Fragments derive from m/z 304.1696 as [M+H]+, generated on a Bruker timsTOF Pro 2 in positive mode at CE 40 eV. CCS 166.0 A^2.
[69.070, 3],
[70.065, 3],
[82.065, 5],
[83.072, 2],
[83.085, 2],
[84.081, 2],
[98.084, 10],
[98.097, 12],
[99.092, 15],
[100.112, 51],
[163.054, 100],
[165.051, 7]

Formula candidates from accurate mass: C21H21NO (0.0 ppm), C13H25N3O3S (+2.2 ppm), C14H18FN7 (+5.1 ppm), C10H23F2N3O5 (+5.8 ppm), C13H22FN3O4 (+9.5 ppm); 19 CHNOPSFCl formulas within 10 ppm
Neutral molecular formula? C13H25N3O3S
What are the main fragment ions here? 100.112 C6H14N+, 99.092 C5H11N2+, 98.097 C6H12N+, 98.084 C5H10N2+, 82.065 C5H8N+
Structural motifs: amide, sulfonamide, piperidine
Which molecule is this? 1-{4-[(3-methylpiperidin-1-yl)sulfonyl]-1,4-diazepan-1-yl}ethan-1-one
Proposed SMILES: CC(=O)N1CCCN(S(=O)(=O)N2CCCC(C)C2)CC1
